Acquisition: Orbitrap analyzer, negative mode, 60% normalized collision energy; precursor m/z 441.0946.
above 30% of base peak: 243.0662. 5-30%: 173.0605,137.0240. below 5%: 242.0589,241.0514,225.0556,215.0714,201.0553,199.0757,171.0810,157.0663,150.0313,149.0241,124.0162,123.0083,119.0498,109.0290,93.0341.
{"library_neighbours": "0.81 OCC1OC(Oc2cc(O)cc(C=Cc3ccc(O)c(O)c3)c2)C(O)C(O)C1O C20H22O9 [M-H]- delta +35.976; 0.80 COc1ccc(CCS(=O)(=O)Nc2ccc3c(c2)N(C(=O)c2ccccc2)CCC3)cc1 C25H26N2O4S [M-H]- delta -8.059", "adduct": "[M+Cl]-", "candidate_formulas": "C14H18ClF3N8O (+1.9 ppm), C20H22O9 (-2.9 ppm), C17H22F3N2O4P (-4.3 ppm); 90 CHNOPSFCl formulas within 5 ppm", "formula": "C20H22O9", "fragments": "243.0662 C14H11O4-, 225.0556 C14H9O3-, 149.0241 C8H5O3-, 137.0240 C7H5O3-, 93.0341 C6H5O-", "class": "Stilbenes / Stilbene glycosides", "smiles": "OCC1OC(Oc2c(O)cc(O)cc2C=Cc2ccc(O)cc2)C(O)C(O)C1O"}
